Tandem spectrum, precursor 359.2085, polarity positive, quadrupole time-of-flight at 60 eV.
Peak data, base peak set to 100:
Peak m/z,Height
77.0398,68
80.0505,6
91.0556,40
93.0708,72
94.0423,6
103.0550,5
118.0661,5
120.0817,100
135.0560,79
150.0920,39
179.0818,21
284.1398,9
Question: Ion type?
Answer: [M+H]+
Question: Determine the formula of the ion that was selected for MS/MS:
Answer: C19H27N4O3+
Question: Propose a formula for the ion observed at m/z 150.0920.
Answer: C9H12NO+
Question: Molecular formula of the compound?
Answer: C19H26N4O3
Question: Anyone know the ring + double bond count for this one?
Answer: 9
Question: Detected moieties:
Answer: amide; methoxy; pyridine; pyrazole
Question: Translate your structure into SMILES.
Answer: COc1c(C)cnc(CN(C)C(=O)c2n[nH]c3c2CC(C)OC3C)c1C
